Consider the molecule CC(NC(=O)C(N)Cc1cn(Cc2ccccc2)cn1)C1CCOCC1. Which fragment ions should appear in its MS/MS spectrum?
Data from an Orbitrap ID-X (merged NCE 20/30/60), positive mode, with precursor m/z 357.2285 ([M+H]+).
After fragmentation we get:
#MZ	int
91.0538	99
109.0631	5
171.0916	2
200.1181	100
228.1132	4
357.2281	34
